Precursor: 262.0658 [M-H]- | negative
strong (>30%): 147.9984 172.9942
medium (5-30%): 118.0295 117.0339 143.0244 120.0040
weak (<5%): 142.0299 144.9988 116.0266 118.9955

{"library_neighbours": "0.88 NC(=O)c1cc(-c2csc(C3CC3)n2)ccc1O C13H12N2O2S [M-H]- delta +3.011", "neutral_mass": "263.0728", "formula": "C12H13N3O2S", "smiles": "NCCc1nc(-c2ccc(O)c(C(N)=O)c2)cs1", "instrument": "Bruker timsTOF Pro 2", "collision_energy": "60 eV", "ccs": "164.2"}
